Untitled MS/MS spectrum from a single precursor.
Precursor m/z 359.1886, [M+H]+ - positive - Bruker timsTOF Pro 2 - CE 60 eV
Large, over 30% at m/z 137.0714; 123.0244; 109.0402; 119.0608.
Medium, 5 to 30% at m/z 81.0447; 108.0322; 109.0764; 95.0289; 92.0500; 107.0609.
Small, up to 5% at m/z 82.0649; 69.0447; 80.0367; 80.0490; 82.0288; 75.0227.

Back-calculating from [M+H]+, 359.1886 - 1.0073 yields a neutral mass of 358.1813 Da.
61 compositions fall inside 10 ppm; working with C19H23FN4O2 (+2.3 ppm; RDBE 10).
Assign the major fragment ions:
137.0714 C7H9N2O+, loss of C12H15FN2O
123.0244 C7H4FO+, loss of C12H20N4O
119.0608 C7H7N2+, loss of C12H17FN2O2
109.0764 C6H9N2+, loss of C13H15FN2O2
109.0402 C5H5N2O+, loss of C14H19FN2O
108.0322 C5H4N2O+, loss of C14H20FN2O
95.0289 C6H4F+, loss of C13H20N4O2
92.0500 C6H6N+, loss of C13H18FN3O2
81.0447 C4H5N2+, loss of C15H19FN2O2
We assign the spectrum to 1-(4-fluorobenzoyl)-4-(5-propyl-1H-pyrazole-4-carbonyl)-1,4-diazepane, formula C19H23FN4O2, SMILES CCCc1[nH]ncc1C(=O)N1CCCN(C(=O)c2ccc(F)cc2)CC1.
